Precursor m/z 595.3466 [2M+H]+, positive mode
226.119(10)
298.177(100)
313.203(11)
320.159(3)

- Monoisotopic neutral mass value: 297.1689
- Top-ranked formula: C14H23N3O4
- Which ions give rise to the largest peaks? 298.177 C14H24N3O4+, 226.119 C10H16N3O3+
- Annotated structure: CC(C)c1nnc(COC2CN(C(=O)C(O)C(C)C)C2)o1
- MS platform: Bruker timsTOF Pro 2
- Collision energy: 20/40/60 eV combined
- CCS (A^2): 240.2
